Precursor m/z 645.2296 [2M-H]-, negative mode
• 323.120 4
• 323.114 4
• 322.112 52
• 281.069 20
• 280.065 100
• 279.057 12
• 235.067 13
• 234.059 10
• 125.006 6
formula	C16H21NO4S
groups	carboxylic acid, amide, benzene ring, piperidine
smiles	CC(C)S(=O)c1ccc(C(=O)N2CCCCC2C(=O)O)cc1
name	(2R)-1-[4-(propane-2-sulfinyl)benzoyl]piperidine-2-carboxylic acid
instrument	Bruker timsTOF Pro 2
collision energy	40 eV
ccs	245.4
